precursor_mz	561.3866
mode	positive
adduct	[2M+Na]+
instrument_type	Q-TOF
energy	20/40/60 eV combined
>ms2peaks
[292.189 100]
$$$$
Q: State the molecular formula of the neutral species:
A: C15H27NO3
Q: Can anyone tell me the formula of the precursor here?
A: C30H54N2NaO6+
Q: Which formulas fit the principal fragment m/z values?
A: 292.189 C15H27NNaO3+
Q: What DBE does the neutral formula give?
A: 3
